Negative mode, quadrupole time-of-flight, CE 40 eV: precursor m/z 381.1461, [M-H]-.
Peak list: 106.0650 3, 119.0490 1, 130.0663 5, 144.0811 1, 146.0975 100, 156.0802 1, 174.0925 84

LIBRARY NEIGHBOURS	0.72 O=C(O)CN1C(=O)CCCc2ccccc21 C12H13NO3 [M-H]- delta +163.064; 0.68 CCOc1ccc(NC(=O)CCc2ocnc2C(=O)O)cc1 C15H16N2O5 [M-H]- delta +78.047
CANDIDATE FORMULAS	C21H22N2O5 (+1.3 ppm), C15H24F2N2O7 (-4.7 ppm), C15H31N2O3PS2 (+5.2 ppm); 111 CHNOPSFCl formulas within 10 ppm
FORMULA	C21H22N2O5
FRAGMENTS	174.0925 C11H12NO-, 146.0975 C10H12N-, 130.0663 C9H8N-
SMILES	COc1ccc(CNC(=O)C2CCN(c3ccc(C)cc3)C2=O)cc1C(=O)O
